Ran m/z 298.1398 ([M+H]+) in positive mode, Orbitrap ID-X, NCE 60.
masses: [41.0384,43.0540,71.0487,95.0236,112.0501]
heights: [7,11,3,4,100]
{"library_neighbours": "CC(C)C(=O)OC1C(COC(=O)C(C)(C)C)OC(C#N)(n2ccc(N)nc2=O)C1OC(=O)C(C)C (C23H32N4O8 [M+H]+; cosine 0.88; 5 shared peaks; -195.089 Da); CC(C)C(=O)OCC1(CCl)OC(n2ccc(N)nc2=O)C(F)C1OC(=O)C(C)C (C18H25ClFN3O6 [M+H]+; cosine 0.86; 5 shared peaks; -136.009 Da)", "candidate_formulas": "C13H19N3O5 (+0.2 ppm), C19H17F2N (-1.3 ppm), C16H24ClNS (+2.4 ppm); 12 CHNOPSFCl formulas within 5 ppm", "formula": "C13H19N3O5", "precursor_ion": "C13H20N3O5+", "smiles": "CC(C)C(=O)Nc1ccn(C2CC(O)C(CO)O2)c(=O)n1"}
